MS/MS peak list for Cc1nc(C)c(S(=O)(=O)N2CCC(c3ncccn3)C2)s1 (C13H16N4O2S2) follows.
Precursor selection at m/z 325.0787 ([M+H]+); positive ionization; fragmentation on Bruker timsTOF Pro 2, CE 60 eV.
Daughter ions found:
strong (>30%): 107.0610 119.0612 121.0771
medium (5-30%): 81.0462 148.0880 92.0505 70.9962 131.0615
